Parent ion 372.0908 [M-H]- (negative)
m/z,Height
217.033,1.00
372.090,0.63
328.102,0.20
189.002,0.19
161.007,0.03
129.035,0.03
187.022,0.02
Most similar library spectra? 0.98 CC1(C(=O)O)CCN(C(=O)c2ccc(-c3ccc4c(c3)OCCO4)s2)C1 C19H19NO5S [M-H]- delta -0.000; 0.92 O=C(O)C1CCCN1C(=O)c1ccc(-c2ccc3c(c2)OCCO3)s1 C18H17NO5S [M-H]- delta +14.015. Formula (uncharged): C19H19NO5S. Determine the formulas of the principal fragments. 328.102 C18H18NO3S-, 217.033 C12H9O2S-, 189.002 C10H5O2S-, 161.007 C9H5OS-. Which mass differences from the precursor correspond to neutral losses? CO2 (carbon dioxide) to 328.102. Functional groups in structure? carboxylic acid, amide, benzene ring, piperidine, thiophene. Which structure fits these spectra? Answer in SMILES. O=C(O)C1CCCN(C(=O)c2ccc(-c3ccc4c(c3)OCCO4)s2)C1. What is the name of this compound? 1-[5-(2,3-dihydro-1,4-benzodioxin-6-yl)thiophene-2-carbonyl]piperidine-3-carboxylic acid. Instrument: Bruker timsTOF Pro 2. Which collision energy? 20/40/60 eV combined. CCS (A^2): 209.9.
